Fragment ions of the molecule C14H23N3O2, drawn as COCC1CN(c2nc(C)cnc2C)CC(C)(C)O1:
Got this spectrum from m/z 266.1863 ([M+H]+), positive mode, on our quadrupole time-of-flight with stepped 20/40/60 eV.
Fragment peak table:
# dominant
266.187 [C14H24N3O2+]
# intermediate
109.077 [C6H9N2+], 136.088 [C7H10N3+], 148.088 [C8H10N3+], 162.103 [C9H12N3+]
# minor
178.134 [C10H16N3+], 134.072 [C7H8N3+], 107.061 [C6H7N2+], 137.097, 158.118 [C8H16NO2+]
Ion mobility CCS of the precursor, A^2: 167.5
